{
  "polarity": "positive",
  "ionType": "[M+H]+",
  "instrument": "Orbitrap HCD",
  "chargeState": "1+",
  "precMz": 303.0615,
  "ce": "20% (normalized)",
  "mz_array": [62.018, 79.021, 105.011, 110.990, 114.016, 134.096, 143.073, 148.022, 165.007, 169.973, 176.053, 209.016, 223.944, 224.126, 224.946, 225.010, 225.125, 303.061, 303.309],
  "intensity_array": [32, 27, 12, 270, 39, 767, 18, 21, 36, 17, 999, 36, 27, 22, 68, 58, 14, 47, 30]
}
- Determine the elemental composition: C15H14N2OS2
- Proposed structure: O=C(NC(=S)N1CCCc2ccccc21)c1cccs1
